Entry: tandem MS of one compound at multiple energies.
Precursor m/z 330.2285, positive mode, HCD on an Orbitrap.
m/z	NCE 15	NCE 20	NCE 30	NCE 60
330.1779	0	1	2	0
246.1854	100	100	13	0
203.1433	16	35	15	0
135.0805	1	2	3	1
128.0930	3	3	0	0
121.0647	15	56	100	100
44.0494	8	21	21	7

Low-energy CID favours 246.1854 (C16H24NO+), whereas high-energy CID favours 121.0647 (C8H9O+).
1. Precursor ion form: [M+H]+
2. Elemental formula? C18H27N5O
3. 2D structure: COc1ccc(C2(CNC(C)c3nnnn3C)CCCCC2)cc1
